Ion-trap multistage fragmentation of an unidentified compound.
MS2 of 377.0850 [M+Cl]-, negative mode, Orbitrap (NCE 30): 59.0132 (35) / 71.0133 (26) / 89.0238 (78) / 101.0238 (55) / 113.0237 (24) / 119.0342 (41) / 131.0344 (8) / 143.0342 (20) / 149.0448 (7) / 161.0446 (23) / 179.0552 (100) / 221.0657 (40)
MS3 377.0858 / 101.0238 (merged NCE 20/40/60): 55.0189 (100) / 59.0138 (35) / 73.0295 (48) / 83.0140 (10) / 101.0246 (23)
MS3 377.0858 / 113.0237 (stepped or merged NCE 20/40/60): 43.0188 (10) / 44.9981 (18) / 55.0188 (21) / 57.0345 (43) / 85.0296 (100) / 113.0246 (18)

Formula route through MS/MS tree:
C12H22ClO11-, minus C8H17ClO8 gives C4H5O3-
C12H22ClO11-, minus C7H17ClO8 gives C5H5O3-
Deduce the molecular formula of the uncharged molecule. C12H22O11
Molecular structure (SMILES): OCC1OC(OCC2OC(O)(CO)C(O)C2O)C(O)C(O)C1O
